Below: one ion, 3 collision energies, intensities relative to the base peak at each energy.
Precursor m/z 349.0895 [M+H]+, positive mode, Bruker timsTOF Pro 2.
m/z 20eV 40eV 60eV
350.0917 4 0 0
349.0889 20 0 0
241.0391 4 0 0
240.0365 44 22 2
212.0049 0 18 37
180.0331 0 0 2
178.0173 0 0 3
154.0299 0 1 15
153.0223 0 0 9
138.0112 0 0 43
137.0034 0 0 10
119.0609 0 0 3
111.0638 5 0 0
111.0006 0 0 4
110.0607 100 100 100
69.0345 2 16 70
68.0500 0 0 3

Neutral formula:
C16H17ClN4OS
Structure, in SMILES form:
Cc1oc(C)nc1CSc1nnc(-c2cccc(Cl)c2)n1CC
